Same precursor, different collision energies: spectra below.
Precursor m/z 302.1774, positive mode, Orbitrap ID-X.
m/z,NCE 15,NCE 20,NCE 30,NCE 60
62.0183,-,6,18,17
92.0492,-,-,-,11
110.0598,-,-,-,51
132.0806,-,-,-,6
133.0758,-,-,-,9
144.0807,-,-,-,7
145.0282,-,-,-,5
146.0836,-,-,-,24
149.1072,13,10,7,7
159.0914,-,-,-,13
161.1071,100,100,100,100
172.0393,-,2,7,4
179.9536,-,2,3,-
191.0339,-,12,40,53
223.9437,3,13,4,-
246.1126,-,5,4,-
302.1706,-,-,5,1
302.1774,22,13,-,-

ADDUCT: [M+H]+
FRAGMENTS: 161.1071 C10H13N2+; 159.0914 C10H11N2+; 149.1072 C9H13N2+; 92.0492 C6H6N+
FORMULA: C16H20FN5
SMILES: CCc1ncnc(NCc2cccnc2N2CCCC2)c1F
